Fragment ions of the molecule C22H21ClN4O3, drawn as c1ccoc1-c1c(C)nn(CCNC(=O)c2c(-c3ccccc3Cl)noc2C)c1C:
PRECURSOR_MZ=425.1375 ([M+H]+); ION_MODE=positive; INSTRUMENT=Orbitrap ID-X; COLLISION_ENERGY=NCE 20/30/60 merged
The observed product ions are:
112.0392 2 "C5H6NO2+"; 150.0105 3 "C8H5ClN+"; 152.0260 32 "C8H7ClN+"; 163.0865 2 "C9H11N2O+"; 177.0214 31 "C9H6ClN2+"; 178.0054 29 "C9H5ClNO+"; 219.0320 5 "C11H8ClN2O+"; 221.0477 11 "C11H10ClN2O+"; 263.0582 100 "C13H12ClN2O2+"; 425.1377 30 "C22H22ClN4O3+"
